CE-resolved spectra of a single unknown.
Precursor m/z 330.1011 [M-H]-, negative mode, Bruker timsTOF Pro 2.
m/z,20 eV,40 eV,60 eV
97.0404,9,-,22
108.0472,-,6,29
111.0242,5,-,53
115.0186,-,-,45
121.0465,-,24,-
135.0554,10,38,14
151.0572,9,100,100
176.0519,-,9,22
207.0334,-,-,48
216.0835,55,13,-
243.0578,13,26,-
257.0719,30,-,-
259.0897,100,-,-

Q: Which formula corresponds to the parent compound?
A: C15H14FN5O3
Q: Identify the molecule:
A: 1-(carbamoylmethyl)-N-[(5-fluoro-3-methyl-1-benzofuran-2-yl)methyl]-1H-1,2,3-triazole-4-carboxamide
Q: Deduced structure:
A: Cc1c(CNC(=O)c2cn(CC(N)=O)nn2)oc2ccc(F)cc12
